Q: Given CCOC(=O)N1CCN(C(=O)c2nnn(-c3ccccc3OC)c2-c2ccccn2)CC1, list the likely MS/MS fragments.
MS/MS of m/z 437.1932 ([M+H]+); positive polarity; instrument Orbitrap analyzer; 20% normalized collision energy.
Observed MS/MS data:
strong (>30%): 437.1926 251.0812 236.0577 279.0878
medium (5-30%): 113.0706 284.1061 253.0976 409.1888 381.1944
weak (<5%): 185.0919
